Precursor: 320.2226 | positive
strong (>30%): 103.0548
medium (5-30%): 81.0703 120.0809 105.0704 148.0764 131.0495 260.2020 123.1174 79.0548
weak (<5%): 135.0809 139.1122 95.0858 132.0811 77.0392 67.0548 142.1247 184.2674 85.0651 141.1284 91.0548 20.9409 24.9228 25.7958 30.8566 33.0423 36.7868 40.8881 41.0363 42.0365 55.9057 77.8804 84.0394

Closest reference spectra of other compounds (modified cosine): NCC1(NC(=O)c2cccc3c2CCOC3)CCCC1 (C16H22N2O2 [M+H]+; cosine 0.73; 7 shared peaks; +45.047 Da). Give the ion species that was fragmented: [M+H]+. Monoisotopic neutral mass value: 319.2147. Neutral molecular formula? C19H29NO3. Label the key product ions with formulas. 260.2020 C17H26NO+; 148.0764 C9H10NO+; 131.0495 C9H7O+; 123.1174 C9H15+; 120.0809 C8H10N+; 105.0704 C8H9+; 103.0548 C8H7+; 81.0703 C6H9+. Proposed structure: COC(C)(C(=O)NCC1CCCOC1C(C)C)c1ccccc1. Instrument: Bruker timsTOF Pro 2. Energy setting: 40 eV. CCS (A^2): 257.8.
